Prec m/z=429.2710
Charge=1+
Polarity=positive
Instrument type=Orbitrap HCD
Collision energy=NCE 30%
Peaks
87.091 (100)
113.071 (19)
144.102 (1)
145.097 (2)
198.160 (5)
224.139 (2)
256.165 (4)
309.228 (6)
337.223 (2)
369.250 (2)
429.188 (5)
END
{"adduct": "[M+H]+", "formula": "C20H36N4O6", "rdbe": "5", "smiles": "CCC(C)C(NC(=O)N1CCN(C(=O)NC(C(=O)OC)C(C)CC)CC1)C(=O)OC"}
